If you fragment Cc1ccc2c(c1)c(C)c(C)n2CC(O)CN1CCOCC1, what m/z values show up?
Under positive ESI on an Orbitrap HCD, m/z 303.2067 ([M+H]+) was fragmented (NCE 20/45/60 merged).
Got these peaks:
High (>30%): [303.207 174.128 172.112 144.102 100.076]
Mid (5-30%): [198.128 159.104 157.089 132.081 70.065]
Low (<5%): [183.104 182.097 158.097 145.089 72.081 56.049]
